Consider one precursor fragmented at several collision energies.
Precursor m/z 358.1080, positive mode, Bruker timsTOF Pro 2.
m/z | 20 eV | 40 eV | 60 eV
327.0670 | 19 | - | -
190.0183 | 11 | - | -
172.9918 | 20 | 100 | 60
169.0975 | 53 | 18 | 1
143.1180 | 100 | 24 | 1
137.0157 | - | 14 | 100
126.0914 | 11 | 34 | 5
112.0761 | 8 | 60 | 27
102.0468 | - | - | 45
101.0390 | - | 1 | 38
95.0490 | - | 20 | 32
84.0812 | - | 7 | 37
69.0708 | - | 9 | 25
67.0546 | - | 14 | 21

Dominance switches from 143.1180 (C7H15N2O+) to 137.0157 (C8H6Cl+) across the collision energy range.
In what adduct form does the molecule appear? [M+H]+. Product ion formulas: 327.0670 C15H17Cl2N2O2+; 190.0183 C8H10Cl2N+; 172.9918 C8H7Cl2+; 169.0975 C8H13N2O2+; 143.1180 C7H15N2O+; 137.0157 C8H6Cl+; 126.0914 C7H12NO+; 112.0761 C6H10NO+. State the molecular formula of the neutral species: C16H21Cl2N3O2. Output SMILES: C(C)(NC(=O)NC1CCCC1C(=O)NC)c1ccc(Cl)cc1Cl. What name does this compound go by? 2-({[(1R)-1-(2,4-dichlorophenyl)ethyl]carbamoyl}amino)-N-methylcyclopentane-1-carboxamide.
